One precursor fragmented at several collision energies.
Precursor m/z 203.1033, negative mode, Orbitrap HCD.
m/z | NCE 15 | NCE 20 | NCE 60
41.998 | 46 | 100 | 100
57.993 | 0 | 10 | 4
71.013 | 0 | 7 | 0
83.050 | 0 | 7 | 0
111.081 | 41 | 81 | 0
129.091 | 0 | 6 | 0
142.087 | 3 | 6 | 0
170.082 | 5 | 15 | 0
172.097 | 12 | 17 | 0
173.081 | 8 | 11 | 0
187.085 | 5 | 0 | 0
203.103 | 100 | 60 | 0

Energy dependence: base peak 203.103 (C8H15N2O4-) at low CE -> 41.998 (CNO-) at high CE.
1. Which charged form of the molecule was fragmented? [M-H]-
2. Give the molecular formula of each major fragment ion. 172.097 C8H14NO3-; 170.082 C8H12NO3-; 111.081 C7H11O-; 57.993 CNO2-; 41.998 CNO-
3. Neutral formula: C8H16N2O4
4. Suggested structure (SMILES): O=C(CCCCCCC(=O)NO)NO
5. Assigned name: Suberohydroxamic acid
